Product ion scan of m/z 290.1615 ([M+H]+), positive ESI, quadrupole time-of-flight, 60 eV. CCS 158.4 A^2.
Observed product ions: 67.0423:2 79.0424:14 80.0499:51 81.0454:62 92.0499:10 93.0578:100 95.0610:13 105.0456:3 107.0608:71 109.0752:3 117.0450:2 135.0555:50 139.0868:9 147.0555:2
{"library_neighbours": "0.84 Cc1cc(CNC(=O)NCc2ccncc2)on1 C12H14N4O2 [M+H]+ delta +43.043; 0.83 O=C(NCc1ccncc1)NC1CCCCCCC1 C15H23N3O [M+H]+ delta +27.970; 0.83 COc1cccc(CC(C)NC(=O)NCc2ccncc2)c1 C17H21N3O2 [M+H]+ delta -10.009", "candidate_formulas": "C14H19N5O2 (+1.2 ppm), C9H19F4N5O (+5.7 ppm), C13H23NO6 (+5.8 ppm); 12 CHNOPSFCl formulas within 10 ppm", "formula": "C14H19N5O2", "smiles": "COCCn1cc(CNC(=O)NCc2ccncc2)cn1"}
